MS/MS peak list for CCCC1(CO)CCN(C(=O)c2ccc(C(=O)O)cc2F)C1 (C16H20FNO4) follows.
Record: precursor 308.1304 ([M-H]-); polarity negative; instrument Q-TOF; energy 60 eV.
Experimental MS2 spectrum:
200.069 (100), 156.058 (127), 146.026 (49), 144.045 (89, C9H6NO-), 143.051 (37), 140.105 (40), 133.029 (29, C8H5O2-), 132.047 (42), 120.044 (58, C7H6NO-), 119.038 (39, C7H5NO-), 118.029 (33, C7H4NO-), 117.021 (48), 108.082 (29, C7H10N-), 95.030 (333, C6H4F-), 92.026 (39, C6H4O-), 90.034 (51, C6H4N-), 89.025 (65), 80.051 (69, C5H6N-), 77.038 (28, C6H5-), 75.024 (999, C6H3-)
CCS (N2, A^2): 181.8
